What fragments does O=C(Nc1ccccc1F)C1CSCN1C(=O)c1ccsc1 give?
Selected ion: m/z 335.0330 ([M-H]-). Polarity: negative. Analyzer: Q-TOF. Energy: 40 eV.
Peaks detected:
High: m/z 110.0413 [C6H5FN-]
Mid: m/z 82.9960 [C4H3S-],84.9755 [C3HOS-],107.9919 [C5H2NS-],118.0301 [C7H4NO-],150.0019 [C7H4NOS-],152.0174 [C7H6NOS-],165.9966 [C7H4NO2S-],176.0175 [C9H6NOS-],177.9976 [C8H4NO2S-],196.0242 [C9H7FNOS-],254.0154 [C13H6N2O2S-]
Low: m/z 90.0350 [C6H4N-],109.0121,124.0233,269.0380 [C14H9N2O2S-]
Ion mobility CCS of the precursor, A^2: 174.1
